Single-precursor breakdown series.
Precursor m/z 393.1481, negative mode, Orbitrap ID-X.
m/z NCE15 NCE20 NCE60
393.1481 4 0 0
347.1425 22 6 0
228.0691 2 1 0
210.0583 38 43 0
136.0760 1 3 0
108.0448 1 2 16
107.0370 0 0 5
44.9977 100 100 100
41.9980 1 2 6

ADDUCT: [M+HCOO]-
FRAGMENTS: 347.1425 C18H23N2O3S-, 108.0448 C6H6NO-
FORMULA: C18H24N2O3S
SMILES: CCOc1ccccc1NC(=O)NCCC(CCO)c1cccs1
